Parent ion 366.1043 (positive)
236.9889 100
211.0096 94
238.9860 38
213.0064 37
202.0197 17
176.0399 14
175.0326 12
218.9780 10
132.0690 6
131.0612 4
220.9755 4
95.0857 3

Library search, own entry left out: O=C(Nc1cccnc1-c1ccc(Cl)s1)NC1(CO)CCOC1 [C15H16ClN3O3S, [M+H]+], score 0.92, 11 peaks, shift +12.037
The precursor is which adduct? [M+H]+
Formula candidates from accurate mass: C17H20ClN3O2S (+1.5 ppm), C19H18ClF2NO2 (-6.5 ppm), C12H17F6N3OS (-7.2 ppm), C22H20ClNS (-9.5 ppm); 116 CHNOPSFCl formulas within 10 ppm
Write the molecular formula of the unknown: C17H20ClN3O2S
Which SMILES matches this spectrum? O=C(Nc1cccnc1-c1ccc(Cl)s1)NC1CCC(CO)CC1
Instrument: Bruker timsTOF Pro 2
Energy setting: 40 eV
CCS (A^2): 190.5
